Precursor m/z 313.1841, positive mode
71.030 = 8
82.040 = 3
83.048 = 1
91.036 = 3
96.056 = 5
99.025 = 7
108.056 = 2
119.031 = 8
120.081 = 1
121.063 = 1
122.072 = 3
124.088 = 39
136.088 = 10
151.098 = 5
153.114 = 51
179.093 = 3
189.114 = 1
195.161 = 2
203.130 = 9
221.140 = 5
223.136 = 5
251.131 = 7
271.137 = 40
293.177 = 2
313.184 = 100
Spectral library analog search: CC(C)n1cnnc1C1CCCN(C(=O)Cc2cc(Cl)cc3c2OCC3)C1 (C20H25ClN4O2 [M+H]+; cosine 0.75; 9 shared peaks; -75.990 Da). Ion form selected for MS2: [M+H]+. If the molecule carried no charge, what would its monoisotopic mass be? 312.1762. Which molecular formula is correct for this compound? C15H22F2N4O. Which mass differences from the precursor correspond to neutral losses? C3H6 (propene) to 271.137. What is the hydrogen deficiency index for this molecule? 6. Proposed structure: CC(C)n1cnnc1C1CCCN(C(=O)C2C(C)C2(F)F)C1. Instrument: Bruker timsTOF Pro 2. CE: 20/40/60 eV combined. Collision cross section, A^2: 168.6.
